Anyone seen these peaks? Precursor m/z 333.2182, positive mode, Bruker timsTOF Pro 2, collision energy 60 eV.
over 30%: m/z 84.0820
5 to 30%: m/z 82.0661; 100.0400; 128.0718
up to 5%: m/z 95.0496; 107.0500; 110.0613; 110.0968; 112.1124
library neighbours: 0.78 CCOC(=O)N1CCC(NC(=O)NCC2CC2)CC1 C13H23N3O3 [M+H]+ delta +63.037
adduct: [M+H]+
candidate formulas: C19H28N2O3 (+2.8 ppm), C17H30F2N2S (+3.5 ppm), C17H25FN6 (-4.7 ppm), C19H28F4 (-5.4 ppm), C13H29N6O2P (+5.9 ppm); 18 CHNOPSFCl formulas within 10 ppm
formula: C19H28N2O3
fragments: 128.0718 C6H10NO2+; 84.0820 C5H10N+; 82.0661 C5H8N+
smiles: CCOC1CCN(C(=O)NC2CCCC2Oc2ccccc2)CC1
